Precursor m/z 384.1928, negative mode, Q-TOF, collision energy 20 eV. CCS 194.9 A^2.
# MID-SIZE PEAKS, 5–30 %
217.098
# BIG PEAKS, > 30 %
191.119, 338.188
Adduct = [M+HCOO]-
Candidate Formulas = C20H25N3O2 (-0.2 ppm), C19H30ClNO2 (-5.6 ppm), C13H30FN5S2 (+5.7 ppm), C13H30N3O5P (+6.7 ppm), C12H26FN5O5 (+8.3 ppm); 27 CHNOPSFCl formulas within 10 ppm
Formula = C20H25N3O2
Fragments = 338.188 C20H24N3O2-; 217.098 C12H13N2O2-; 191.119 C11H15N2O-
Neutral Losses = CH2O2 (formic acid from the adduct) to 338.188
Groups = amide, urea, benzene ring
Smiles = Cc1ccc(CNC(=O)NCC(=O)NCCCc2ccccc2)cc1
